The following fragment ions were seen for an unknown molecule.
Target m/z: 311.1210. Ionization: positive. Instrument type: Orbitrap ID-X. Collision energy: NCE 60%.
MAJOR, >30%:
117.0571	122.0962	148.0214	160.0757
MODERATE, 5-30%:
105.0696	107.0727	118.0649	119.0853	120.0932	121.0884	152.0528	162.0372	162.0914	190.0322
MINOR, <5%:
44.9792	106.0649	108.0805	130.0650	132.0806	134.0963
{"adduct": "[M+H]+", "neutral_mass": "310.1140", "precursor_ion": "C18H19N2OS+", "fragments": "160.0757 C10H10NO+, 148.0214 C8H6NS+, 122.0962 C8H12N+, 118.0649 C8H8N+, 117.0571 C8H7N+", "formula": "C18H18N2OS", "smiles": "Cc1cc(C)cc(NC(=O)CSc2c[nH]c3ccccc23)c1"}
